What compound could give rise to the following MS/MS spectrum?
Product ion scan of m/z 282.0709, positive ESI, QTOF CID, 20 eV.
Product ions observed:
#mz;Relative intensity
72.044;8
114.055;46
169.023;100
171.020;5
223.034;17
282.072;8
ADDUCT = [M+H]+
FORMULA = C12H12FN3O2S
SMILES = N(C(=O)CCNC(C)=O)c1nc2ccc(F)cc2s1
